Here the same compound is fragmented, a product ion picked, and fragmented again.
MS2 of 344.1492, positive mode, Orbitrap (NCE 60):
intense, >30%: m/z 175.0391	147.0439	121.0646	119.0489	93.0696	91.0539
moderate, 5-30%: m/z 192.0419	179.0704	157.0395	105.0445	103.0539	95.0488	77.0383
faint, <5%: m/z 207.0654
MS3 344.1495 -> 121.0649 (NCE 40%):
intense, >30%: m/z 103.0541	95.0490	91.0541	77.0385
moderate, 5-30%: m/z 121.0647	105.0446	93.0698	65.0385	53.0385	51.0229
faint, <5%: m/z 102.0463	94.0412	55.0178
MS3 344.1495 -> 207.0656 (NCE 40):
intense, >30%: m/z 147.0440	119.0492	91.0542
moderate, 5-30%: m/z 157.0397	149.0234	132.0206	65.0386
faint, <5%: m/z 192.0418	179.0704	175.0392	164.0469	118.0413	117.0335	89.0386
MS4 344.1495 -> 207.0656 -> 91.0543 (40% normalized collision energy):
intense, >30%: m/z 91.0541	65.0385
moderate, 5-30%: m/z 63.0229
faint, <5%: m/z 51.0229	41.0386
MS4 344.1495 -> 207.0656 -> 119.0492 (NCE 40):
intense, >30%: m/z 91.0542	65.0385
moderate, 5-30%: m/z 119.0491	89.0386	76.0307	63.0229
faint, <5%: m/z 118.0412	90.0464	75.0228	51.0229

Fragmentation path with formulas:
C19H22NO5+ -(C11H13NO4)-> C8H9O+
C19H22NO5+ -(C8H11NO)-> C11H11O4+ -(C4H4O4)-> C7H7+
C19H22NO5+ -(C8H11NO)-> C11H11O4+ -(C3H4O3)-> C8H7O+
1. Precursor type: [M+H]+
2. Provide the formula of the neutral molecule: C19H21NO5
3. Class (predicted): Cinnamic acids and derivatives
4. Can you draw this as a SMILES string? COc1cc(C=CC(=O)NCCc2ccc(O)cc2)cc(OC)c1O
5. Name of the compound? N-Trans-Sinapoyltyramine
